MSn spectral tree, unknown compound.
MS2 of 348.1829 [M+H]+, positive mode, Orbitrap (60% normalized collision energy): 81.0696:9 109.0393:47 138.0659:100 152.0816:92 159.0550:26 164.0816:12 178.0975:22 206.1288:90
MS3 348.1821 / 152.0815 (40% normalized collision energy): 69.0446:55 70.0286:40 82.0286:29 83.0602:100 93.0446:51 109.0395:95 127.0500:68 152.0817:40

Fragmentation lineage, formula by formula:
C17H23FN5O2+, minus C10H13FN2O gives C7H10N3O+
Formula:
C17H22FN5O2
Proposed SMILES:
CCc1ncnc(OCC2CCN(c3nccc(OC)n3)CC2)c1F
